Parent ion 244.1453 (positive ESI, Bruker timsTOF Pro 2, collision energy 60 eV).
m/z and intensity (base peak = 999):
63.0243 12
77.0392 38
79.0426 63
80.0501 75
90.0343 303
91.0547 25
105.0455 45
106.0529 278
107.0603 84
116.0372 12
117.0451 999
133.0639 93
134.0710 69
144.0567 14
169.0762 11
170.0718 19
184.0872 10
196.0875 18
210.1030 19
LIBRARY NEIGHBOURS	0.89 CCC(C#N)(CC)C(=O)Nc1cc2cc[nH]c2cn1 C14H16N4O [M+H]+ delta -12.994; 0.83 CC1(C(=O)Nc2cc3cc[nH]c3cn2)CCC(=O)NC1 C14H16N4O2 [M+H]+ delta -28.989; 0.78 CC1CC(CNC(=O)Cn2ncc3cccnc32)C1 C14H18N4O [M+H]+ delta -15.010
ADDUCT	[M+H]+
CANDIDATE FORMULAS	C12H22NO2P (-3.3 ppm), C14H17N3O (+3.5 ppm), C8H19F2N3O3 (-5.9 ppm); 8 CHNOPSFCl formulas within 10 ppm
FORMULA	C14H17N3O
SMILES	C=C(C)CC(C)C(=O)Nc1cc2cc[nH]c2cn1
